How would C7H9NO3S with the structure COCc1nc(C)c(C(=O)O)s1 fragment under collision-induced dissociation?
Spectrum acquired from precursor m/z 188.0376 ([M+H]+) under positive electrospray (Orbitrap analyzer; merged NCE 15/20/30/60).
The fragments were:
strong (>30%): 156.0111
medium (5-30%): 72.0025 174.0219 87.9975 70.9947 83.0125 128.0162 188.0374 100.0213 44.9792 42.0337 85.0104
